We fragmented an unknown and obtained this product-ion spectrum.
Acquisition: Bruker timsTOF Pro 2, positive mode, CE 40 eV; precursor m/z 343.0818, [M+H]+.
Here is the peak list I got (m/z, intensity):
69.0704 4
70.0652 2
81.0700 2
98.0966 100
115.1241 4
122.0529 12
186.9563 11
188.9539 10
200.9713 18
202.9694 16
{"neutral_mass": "342.0743", "precursor_ion": "C15H21BrFN2O+", "fragments": "200.9713 C8H7BrF+; 122.0529 C8H7F+; 98.0966 C6H12N+", "formula": "C15H20BrFN2O", "rdbe": "6", "groups": "amide; primary amine; benzene ring; piperidine; aryl fluoride; aryl bromide", "smiles": "CC1CC(N)CCN1C(=O)CCc1ccc(Br)cc1F"}
